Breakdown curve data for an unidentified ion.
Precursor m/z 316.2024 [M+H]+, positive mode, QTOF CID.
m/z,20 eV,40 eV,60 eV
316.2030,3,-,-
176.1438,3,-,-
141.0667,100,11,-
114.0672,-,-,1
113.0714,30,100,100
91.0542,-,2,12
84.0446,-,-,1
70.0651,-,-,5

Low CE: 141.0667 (C6H9N2O2+) most intense. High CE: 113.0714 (C5H9N2O+) most intense.
FRAGMENTS	141.0667 C6H9N2O2+, 113.0714 C5H9N2O+, 91.0542 C7H7+
FORMULA	C18H25N3O2
SMILES	O=C(CN1CCCNC1=O)NC1CCCC1Cc1ccccc1
NAME	N-(2-benzylcyclopentyl)-2-(2-oxo-1,3-diazinan-1-yl)acetamide
